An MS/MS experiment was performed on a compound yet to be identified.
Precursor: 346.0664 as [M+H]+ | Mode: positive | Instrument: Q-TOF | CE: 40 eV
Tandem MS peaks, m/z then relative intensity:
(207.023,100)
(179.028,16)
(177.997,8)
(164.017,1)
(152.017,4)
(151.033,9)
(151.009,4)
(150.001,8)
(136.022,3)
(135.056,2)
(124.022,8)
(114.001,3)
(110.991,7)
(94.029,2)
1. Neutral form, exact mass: 345.0583
2. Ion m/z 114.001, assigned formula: C4H4NOS+
3. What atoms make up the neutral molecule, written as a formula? C16H12FN3O3S
4. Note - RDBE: 12
5. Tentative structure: O=C(CNC(=O)c1cnc(-c2ccco2)s1)Nc1ccc(F)cc1
